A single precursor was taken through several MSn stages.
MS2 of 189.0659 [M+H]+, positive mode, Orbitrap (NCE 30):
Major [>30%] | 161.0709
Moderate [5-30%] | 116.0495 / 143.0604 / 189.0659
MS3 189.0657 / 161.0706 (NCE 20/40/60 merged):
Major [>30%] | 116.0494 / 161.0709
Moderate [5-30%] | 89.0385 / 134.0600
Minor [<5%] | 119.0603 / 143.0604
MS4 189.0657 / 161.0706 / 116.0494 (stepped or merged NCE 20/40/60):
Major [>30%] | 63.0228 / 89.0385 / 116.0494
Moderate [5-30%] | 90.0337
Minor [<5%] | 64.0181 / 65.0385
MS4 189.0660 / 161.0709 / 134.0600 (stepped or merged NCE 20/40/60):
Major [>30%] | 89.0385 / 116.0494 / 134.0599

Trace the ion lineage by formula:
C10H9N2O2+, minus CO gives C9H9N2O+, minus CH3NO gives C8H6N+
C10H9N2O2+, minus CO gives C9H9N2O+, minus CHN gives C8H8NO+
{"formula": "C10H8N2O2", "smiles": "Nc1cc(C(=O)O)nc2ccccc12"}
